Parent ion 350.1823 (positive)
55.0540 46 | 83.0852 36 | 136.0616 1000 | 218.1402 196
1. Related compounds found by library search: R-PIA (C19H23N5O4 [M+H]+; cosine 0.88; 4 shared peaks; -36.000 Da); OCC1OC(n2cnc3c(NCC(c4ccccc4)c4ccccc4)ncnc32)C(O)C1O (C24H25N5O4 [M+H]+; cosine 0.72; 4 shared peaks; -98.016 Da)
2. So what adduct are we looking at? [M+H]+
3. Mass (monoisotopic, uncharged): 349.1750
4. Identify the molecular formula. C16H23N5O4
5. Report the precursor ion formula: C16H24N5O4+
6. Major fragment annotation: 218.1402 C11H16N5+; 136.0616 C5H6N5+; 83.0852 C6H11+; 55.0540 C4H7+
7. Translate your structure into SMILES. OCC1OC(n2cnc3c(NC4CCCCC4)ncnc32)C(O)C1O
8. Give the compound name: N6-Cyclohexyladenosine
9. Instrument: Orbitrap ID-X
10. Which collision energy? NCE 60%
